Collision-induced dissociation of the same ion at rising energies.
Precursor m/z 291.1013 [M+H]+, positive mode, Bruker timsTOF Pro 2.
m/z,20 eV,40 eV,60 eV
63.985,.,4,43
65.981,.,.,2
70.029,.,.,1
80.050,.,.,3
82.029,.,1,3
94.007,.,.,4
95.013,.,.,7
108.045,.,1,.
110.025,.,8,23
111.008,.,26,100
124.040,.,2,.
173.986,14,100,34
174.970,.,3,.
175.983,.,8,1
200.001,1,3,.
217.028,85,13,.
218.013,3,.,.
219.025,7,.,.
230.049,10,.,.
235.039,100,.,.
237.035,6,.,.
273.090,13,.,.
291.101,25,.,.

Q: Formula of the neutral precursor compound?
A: C11H18N2O5S
Q: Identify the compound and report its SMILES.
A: CC(C)(C)NS(=O)(=O)c1ccc(C(=O)NCCO)o1
